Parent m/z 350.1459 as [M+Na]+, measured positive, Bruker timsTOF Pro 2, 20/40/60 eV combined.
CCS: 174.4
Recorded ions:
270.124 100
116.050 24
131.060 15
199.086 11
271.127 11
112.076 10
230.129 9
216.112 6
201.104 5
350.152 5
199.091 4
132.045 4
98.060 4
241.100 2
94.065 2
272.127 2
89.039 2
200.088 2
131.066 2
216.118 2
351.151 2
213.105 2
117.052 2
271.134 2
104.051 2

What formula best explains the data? C18H21N3O3. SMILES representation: Cn1cccc1CNC(=O)C1CCCN1C(=O)c1ccccc1O.
